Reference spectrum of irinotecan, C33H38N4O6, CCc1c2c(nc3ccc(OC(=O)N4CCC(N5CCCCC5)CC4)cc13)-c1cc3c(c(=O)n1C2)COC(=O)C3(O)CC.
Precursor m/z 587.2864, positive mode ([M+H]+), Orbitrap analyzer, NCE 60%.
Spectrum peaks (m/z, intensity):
• 167.118 [100]
• 124.112 [86]
• 84.080 [62]
• 67.054 [41]
• 86.096 [27]
• 110.060 [26]
• 316.121 [18]
• 331.145 [16]
• 98.096 [14]
• 275.118 [11]
• 274.110 [11]
• 82.065 [9]
• 246.115 [9]
• 303.150 [7]
• 56.049 [7]
• 82.028 [7]
